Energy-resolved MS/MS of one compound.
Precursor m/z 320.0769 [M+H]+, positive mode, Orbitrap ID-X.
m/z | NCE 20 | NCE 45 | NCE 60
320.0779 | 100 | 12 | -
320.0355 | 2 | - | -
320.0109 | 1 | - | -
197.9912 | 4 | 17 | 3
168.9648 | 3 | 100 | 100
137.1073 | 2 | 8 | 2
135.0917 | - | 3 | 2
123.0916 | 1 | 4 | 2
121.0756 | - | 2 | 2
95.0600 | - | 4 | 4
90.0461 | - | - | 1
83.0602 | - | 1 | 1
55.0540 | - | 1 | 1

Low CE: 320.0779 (C15H19BrN3+) most intense. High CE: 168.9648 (C7H6Br+) most intense.
FORMULA	C15H18BrN3
SMILES	C1C(Cn2cc(C)cn2)CN1Cc1cccc(Br)c1
